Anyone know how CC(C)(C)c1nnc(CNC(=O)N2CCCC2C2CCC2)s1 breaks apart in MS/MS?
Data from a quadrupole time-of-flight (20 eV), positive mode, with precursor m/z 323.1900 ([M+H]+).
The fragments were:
abundant (30-100%): 126.1284 [C8H16N+], 152.1075 [C9H14NO+], 198.0699 [C8H12N3OS+], 323.1910 [C16H27N4OS+]. less abundant (5-30%): 109.1019 [C8H13+]. low abundance (0-5%): 172.0910 [C7H14N3S+].
